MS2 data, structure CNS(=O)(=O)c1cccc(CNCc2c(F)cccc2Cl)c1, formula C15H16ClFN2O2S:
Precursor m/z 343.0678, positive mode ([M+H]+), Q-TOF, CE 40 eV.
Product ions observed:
143.0063 100
91.0544 77
155.0166 16
184.0432 3
65.0387 2
107.0290 2
Collision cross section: 177.2
